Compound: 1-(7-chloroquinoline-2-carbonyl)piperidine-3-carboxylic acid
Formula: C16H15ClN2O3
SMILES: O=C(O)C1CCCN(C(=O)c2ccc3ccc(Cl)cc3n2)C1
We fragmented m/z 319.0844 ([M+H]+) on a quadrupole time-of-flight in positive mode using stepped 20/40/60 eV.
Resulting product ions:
Masse 126.0345, Int. 4
Masse 127.0424, Int. 8
Masse 162.0115, Int. 100
Masse 180.0217, Int. 3
Masse 190.0061, Int. 10
Masse 301.0746, Int. 13
Masse 319.0849, Int. 50
CCS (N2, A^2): 170.3
